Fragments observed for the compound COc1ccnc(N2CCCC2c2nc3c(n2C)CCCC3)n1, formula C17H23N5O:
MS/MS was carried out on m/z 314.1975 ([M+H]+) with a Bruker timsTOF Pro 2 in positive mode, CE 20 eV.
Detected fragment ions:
314.198	100
203.154	2
189.139	70
178.098	88
137.108	15
Ion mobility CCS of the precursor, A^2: 175.3
